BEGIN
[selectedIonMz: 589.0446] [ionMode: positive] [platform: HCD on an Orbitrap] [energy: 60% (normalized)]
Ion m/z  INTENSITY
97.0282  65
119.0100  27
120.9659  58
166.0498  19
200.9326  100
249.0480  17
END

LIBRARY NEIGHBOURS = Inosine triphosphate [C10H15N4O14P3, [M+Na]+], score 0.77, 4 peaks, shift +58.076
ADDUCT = [M+Na]+
FORMULA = C15H24N2O17P2
PRECURSOR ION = C15H24N2NaO17P2+
FRAGMENTS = 200.9326 H4NaO7P2+, 120.9659 H3NaO4P+, 97.0282 C5H5O2+
CLASS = Pyrimidine nucleotides / Pyrimidine nucleotide sugars
NP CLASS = Carbohydrates > Aminosugars and aminoglycosides > Aminosugars
SMILES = O=c1ccn(C2OC(COP(=O)(O)OP(=O)(O)OC3OC(CO)C(O)C(O)C3O)C(O)C2O)c(=O)[nH]1
NAME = UDP-D-glucose
REPORTED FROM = Streptomyces hygroscopicus, Homo sapiens and 3 more
